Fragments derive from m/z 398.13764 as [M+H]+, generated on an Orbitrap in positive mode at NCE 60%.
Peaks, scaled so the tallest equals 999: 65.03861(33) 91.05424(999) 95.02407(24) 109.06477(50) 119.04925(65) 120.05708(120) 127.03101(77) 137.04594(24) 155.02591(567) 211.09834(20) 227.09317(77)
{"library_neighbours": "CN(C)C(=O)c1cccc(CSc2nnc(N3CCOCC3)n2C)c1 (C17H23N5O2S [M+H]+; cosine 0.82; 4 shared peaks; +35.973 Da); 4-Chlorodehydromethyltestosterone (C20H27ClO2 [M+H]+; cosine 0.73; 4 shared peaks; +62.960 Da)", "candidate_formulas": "C20H20ClN5O2 (-0.5 ppm), C14H27ClF3NO4S (+0.6 ppm), C15H17F2N7O4 (-1.6 ppm), C14H24FN3O7S (-3.9 ppm); 66 CHNOPSFCl formulas within 5 ppm", "formula": "C20H20ClN5O2", "fragments": "155.02591 C8H8ClO+; 127.03101 C7H8Cl+; 91.05424 C7H7+", "diagnostic_ions": "91.05424 = benzyl/tropylium", "rdbe": "13", "smiles": "NC(=O)c1cnc(NCCc2ccc(O)c(Cl)c2)nc1NCc1ccccc1"}
